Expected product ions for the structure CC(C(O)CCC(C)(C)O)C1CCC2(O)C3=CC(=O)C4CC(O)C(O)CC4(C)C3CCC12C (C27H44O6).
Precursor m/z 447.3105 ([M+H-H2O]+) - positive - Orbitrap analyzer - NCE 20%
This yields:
81.0700 9
99.0805 63
109.1013 22
285.1853 5
301.1808 14
303.1960 38
331.2271 53
355.2274 5
411.2900 41
429.3005 100
447.3103 26
